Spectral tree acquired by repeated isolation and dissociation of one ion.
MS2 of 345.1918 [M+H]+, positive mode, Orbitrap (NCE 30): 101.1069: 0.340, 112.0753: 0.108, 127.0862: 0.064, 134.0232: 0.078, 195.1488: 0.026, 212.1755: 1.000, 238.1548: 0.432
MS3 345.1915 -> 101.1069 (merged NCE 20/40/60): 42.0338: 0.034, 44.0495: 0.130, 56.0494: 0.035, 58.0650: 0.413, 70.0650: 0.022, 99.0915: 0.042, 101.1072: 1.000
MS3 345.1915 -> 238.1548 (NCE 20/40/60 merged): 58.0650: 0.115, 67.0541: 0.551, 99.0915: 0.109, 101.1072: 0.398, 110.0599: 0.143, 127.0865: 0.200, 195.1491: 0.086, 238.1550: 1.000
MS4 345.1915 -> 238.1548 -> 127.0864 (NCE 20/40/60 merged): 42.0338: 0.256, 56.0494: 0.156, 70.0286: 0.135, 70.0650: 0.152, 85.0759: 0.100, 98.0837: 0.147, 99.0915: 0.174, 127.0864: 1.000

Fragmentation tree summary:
C18H25N4O3+ -(C13H12N2O3)-> C5H13N2+
C18H25N4O3+ -(C6H5NO)-> C12H20N3O2+ -(C6H9NO)-> C6H11N2O+
Identify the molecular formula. C18H24N4O3. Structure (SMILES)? CN1CCN(C(=O)C2CCN(C(=O)c3cc4occc4[nH]3)CC2)CC1.
